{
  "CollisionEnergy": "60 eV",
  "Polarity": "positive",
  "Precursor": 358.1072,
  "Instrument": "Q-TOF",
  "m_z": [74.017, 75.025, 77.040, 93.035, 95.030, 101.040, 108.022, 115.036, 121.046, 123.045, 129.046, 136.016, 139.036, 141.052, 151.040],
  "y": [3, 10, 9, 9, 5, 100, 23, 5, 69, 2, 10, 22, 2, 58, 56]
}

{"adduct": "[M+H]+", "formula": "C17H15F4NO3", "smiles": "COc1cccc(C(=O)NC(C)c2ccc(F)cc2F)c1OC(F)F"}
